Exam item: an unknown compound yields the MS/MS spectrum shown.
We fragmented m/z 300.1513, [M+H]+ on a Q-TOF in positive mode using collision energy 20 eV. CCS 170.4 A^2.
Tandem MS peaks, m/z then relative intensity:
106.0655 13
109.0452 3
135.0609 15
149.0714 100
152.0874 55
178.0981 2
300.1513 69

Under [M+H]+, neutral M equals 300.1513 - 1.0073 = 299.1440 Da.
Taking C17H18FN3O from the 25 candidates at 10 ppm (+2.1 ppm error, RDBE 10).
Which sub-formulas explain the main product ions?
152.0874 C9H11FN+, loss of C8H8N2O
149.0714 C8H9N2O+, loss of C9H10FN
135.0609 C9H8F+, loss of C8H11N3O
109.0452 C7H6F+, loss of C10H13N3O; fluorobenzyl
106.0655 C7H8N+, loss of C10H11FN2O
ID: N(C(=O)NCCc1cccnc1)C1CC1c1cccc(F)c1  FORMULA: C17H18FN3O
